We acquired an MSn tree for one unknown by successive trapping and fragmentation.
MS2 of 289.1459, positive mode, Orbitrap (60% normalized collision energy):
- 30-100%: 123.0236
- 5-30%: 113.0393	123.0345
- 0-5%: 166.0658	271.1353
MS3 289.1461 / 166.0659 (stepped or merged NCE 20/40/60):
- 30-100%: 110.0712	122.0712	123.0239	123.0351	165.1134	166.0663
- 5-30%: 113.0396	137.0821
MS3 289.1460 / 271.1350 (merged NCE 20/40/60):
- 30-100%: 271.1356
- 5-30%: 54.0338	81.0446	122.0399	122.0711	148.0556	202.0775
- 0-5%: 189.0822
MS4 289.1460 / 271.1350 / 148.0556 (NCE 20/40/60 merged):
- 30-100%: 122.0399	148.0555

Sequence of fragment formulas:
C15H18FN4O+, minus C6H9N3 gives C9H9FNO+
C15H18FN4O+, minus H2O gives C15H16FN4+, minus C6H9N3 gives C9H7FN+
Note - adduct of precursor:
[M+H]+
Elemental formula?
C15H17FN4O
Candidate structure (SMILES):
Cn1ccnc1N1CCN(C(=O)c2ccc(F)cc2)CC1
